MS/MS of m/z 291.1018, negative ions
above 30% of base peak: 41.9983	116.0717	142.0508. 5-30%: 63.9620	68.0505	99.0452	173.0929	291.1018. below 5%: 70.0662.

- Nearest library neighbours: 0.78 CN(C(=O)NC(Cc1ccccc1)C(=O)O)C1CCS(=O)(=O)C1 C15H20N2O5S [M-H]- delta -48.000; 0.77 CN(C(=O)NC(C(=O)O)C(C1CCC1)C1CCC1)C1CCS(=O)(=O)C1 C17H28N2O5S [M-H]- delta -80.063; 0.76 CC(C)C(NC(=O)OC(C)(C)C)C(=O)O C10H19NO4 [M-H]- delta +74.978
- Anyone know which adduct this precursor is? [M-H]-
- MolecularFormula: C11H20N2O5S
- Can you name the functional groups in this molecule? carboxylic acid; sulfone; urea
- 2D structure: CC(C)C(NC(=O)N(C)C1CCS(=O)(=O)C1)C(=O)O
- Which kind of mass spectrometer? Orbitrap ID-X, MSn scans merged into one pseudo-MS2
- Which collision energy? merged NCE 15/20/40/60
